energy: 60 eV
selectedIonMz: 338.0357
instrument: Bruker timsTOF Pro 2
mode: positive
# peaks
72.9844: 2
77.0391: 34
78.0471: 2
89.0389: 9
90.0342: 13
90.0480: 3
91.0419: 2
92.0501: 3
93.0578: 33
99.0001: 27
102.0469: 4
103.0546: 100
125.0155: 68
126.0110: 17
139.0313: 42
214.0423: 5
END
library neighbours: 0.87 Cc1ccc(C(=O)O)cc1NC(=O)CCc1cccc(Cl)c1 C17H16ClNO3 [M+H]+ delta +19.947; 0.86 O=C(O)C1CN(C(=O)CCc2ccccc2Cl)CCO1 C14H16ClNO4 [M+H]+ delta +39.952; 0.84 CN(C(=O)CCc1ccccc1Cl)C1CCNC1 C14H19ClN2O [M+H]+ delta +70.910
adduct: [M+H]+
neutral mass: 337.0272
candidate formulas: C11H16Cl2F3NOS (+0.7 ppm), C8H12F4N3O3PS (+3.3 ppm), C16H13Cl2NO3 (+3.5 ppm), C13H9F2N5S2 (+5.0 ppm); 104 CHNOPSFCl formulas within 10 ppm
formula: C16H13Cl2NO3
fragments: 139.0313 C8H8Cl+, 125.0155 C7H6Cl+, 103.0546 C8H7+
smiles: O=C(CCc1cccc(Cl)c1)Nc1ccc(Cl)c(C(=O)O)c1
name: 2-chloro-5-[3-(3-chlorophenyl)propanamido]benzoic acid
